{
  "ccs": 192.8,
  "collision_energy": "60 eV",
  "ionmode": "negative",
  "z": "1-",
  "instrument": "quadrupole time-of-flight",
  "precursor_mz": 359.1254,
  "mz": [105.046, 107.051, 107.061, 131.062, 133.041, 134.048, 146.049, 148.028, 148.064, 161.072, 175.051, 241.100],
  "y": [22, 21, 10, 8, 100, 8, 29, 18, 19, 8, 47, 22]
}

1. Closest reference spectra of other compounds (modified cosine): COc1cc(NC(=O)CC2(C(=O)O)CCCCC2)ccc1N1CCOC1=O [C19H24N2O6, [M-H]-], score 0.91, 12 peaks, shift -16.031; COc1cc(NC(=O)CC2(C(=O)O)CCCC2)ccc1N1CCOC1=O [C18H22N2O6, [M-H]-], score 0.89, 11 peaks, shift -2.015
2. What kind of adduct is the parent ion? [M-H]-
3. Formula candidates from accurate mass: C14H16F4N6O (+1.4 ppm), C18H20N2O6 (+1.5 ppm), C15H27ClF2O3S (-3.0 ppm), C16H22F6S (-5.5 ppm), C10H25ClN6O4S (-5.5 ppm); 97 CHNOPSFCl formulas within 10 ppm
4. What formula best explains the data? C18H20N2O6
5. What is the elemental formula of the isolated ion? C18H19N2O6-
6. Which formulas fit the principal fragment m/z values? 241.100 C14H13N2O2-; 175.051 C9H7N2O2-; 146.049 C8H6N2O-; 133.041 C7H5N2O-; 105.046 C6H5N2-
7. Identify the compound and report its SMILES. COc1cc(NC(=O)C2CC=CCC2C(=O)O)ccc1N1CCOC1=O
